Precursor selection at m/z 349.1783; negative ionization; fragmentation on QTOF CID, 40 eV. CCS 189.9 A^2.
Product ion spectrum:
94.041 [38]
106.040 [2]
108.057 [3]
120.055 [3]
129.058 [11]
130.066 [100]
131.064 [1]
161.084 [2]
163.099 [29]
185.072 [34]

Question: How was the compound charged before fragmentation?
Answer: [M-H]-
Question: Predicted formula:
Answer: C19H22N6O
Question: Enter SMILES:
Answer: N1(c2cccnn2)CCN(C(=O)NCCc2cc3ccccc3[nH]2)CC1
